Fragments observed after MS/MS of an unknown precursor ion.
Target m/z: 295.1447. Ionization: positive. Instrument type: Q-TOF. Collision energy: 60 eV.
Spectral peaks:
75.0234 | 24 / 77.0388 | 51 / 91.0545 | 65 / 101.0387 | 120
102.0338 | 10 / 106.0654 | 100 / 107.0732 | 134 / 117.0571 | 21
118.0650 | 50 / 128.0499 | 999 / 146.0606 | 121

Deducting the [M+H]+ adduct from the precursor gives 295.1447 - 1.0073 = 294.1374 Da.
My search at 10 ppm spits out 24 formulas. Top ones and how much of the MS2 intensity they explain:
C15H19FN2O3 -1.9 ppm, 100%
C18H18N2O2 +2.0 ppm, 100%
C13H19ClN6 +4.9 ppm, 100%
C13H19ClN6 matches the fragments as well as C18H18N2O2; still, the formula is C18H18N2O2 (+2.0 ppm, RDBE 11).
MS2 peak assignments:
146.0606 C9H8NO+, loss of C9H11NO
128.0499 C9H6N+, loss of C9H13NO2
107.0732 C7H9N+, loss of C11H10NO2
106.0654 C7H8N+, loss of C11H11NO2
101.0387 C8H5+, loss of C10H14N2O2
91.0545 C7H7+, loss of C11H12N2O2; benzyl/tropylium
77.0388 C6H5+, loss of C12H14N2O2; phenyl
Substructures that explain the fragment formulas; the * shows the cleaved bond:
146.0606 *C1CC(=O)Nc2ccccc21
91.0545 *c1ccc(C)cc1
Pretty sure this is Cc1ccc(N(C)C(=O)C2CC(=O)Nc3ccccc32)cc1 - formula checks out as C18H18N2O2.
